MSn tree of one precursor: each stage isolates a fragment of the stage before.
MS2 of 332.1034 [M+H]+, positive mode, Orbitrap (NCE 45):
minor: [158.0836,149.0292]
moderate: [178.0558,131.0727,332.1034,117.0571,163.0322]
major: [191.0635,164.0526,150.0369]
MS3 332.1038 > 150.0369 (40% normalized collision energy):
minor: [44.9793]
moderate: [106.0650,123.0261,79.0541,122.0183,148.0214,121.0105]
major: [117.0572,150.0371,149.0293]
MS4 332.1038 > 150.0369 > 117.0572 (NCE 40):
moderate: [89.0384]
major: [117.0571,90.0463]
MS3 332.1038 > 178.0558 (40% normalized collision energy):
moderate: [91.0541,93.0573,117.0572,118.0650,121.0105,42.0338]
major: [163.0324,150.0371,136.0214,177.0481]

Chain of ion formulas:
C14H17F3N3OS+ -(C6H9F3N2O)-> C8H8NS+ -(HS)-> C8H7N+
C14H17F3N3OS+ -(C5H7F3NO)-> C9H10N2S+
What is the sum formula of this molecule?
C14H16F3N3OS
Compound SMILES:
Cn1cc(-c2ccc(CCNC(=O)CCC(F)(F)F)s2)cn1
